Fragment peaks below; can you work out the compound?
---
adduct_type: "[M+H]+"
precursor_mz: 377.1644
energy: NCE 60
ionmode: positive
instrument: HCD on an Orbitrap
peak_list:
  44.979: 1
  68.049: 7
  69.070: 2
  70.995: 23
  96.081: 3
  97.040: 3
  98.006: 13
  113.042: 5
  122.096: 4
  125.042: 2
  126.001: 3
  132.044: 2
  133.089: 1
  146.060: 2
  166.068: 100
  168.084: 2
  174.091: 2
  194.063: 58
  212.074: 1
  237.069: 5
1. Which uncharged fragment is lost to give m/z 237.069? C7H12N2O
2. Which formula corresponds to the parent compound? C18H24N4O3S
3. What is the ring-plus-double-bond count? 9
4. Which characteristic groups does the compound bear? amide, alcohol, pyrrolidine, thiazole
5. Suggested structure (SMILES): n1nc(C2CC(O)CN2C(=O)c2sc(C3CCCC3)nc2C)oc1CC
6. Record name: (3R,5R)-1-(2-cyclopentyl-4-methyl-1,3-thiazole-5-carbonyl)-5-(5-ethyl-1,3,4-oxadiazol-2-yl)pyrrolidin-3-ol
